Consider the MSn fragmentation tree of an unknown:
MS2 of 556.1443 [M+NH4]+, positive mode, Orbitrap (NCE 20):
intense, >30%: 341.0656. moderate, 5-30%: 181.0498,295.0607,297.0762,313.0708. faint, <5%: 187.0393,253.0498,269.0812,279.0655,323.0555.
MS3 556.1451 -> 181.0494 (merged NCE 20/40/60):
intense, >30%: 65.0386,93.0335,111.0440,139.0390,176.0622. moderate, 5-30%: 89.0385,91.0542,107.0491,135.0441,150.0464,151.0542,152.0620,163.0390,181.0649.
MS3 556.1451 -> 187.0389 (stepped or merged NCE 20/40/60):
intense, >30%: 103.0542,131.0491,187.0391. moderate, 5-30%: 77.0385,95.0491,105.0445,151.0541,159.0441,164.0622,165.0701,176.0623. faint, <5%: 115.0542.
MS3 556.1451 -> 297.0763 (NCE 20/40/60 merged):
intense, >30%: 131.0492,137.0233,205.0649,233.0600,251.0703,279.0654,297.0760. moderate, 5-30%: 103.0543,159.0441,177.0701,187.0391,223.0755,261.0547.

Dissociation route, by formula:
C27H26NO12+ -(C18H17NO8)-> C9H9O4+
C27H26NO12+ -(C16H19NO9)-> C11H7O3+
C27H26NO12+ -(C10H13NO7)-> C17H13O5+
{"formula": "C27H22O12", "name": "Lithospermic acid", "smiles": "O=C(C=Cc1ccc(O)c2c1C(C(=O)O)C(c1ccc(O)c(O)c1)O2)OC(Cc1ccc(O)c(O)c1)C(=O)O"}
